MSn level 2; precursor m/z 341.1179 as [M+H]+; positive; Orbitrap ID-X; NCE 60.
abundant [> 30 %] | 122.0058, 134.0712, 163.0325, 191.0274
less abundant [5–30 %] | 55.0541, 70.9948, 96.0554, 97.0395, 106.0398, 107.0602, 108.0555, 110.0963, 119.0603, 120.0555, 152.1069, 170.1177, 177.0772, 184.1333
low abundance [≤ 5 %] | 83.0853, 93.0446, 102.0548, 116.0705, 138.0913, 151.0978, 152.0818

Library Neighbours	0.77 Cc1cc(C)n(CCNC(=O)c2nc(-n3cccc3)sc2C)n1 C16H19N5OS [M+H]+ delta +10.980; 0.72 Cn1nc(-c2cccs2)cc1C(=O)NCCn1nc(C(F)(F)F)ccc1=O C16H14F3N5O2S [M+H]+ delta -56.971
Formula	C16H16N6OS
Smiles	Cc1nc(-n2cccc2)sc1C(=O)N1CC(Nc2ncccn2)C1
